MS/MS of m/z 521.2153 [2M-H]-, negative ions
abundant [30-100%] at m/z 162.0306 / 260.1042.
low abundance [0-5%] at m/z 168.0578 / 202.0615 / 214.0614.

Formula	C13H15N3O3
Fragments	260.1042 C13H14N3O3-, 214.0614 C11H8N3O2-, 162.0306 C7H4N3O2-
Rdbe	8
Smiles	COCC(C)=CCn1c(-c2ccncc2)noc1=O
Instrument	Bruker timsTOF Pro 2
Collision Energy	stepped 20/40/60 eV
Ccs	228.7
